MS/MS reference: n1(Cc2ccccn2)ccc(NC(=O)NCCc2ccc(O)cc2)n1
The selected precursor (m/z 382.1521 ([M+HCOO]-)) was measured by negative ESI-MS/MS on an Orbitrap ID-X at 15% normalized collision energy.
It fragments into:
          m/z (Th)  RelativeIntensity
-------------------------------------
            44.998                 28
           136.076                 10
           336.147                100
